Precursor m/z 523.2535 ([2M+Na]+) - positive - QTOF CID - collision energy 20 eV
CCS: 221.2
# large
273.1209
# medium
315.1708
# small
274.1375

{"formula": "C13H18N2O3"}
